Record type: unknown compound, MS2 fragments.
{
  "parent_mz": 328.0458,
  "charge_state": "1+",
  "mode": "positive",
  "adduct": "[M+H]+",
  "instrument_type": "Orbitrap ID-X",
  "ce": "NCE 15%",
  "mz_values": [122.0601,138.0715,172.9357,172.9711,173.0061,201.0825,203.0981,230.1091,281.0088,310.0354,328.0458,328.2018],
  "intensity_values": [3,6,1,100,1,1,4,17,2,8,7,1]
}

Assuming [M+H]+, what neutral mass results? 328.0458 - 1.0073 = 327.0385 Da.
The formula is C13H15BrFN3O (+0.8 ppm, RDBE 7).
Interpreting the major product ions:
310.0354 C13H14BrFN3+, loss of water (H2O)
230.1091 C13H13FN3+, loss of BrH3O
172.9711 C5H6BrN2+, loss of C8H10FNO
138.0715 C8H9FN+, loss of C5H7BrN2O
Record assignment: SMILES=Cn1ncc(Br)c1CNCC(O)c1ccccc1F; formula=C13H15BrFN3O
